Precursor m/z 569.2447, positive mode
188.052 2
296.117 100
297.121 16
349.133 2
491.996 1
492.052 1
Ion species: [2M+Na]+. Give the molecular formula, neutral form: C15H16FN3O. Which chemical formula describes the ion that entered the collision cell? C30H32F2N6NaO2+. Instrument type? Bruker timsTOF Pro 2. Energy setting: 20/40/60 eV combined. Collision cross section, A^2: 249.8.
